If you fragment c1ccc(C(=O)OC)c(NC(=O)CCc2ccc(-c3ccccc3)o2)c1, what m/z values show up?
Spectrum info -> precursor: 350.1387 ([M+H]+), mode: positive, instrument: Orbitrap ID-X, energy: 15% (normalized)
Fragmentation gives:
157.0645, 100; 152.0704, 96; 318.1118, 42; 120.0442, 21; 350.1370, 7
